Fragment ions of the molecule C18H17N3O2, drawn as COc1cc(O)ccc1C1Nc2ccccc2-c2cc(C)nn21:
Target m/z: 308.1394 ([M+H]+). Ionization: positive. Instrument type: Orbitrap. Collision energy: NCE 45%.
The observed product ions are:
Low, 0-5%:
143.0725 264.0786 264.1137 264.1478
Mid, 5-30%:
172.0865 292.1088 293.1164 308.1404
High, 30-100%:
91.0538 173.0946
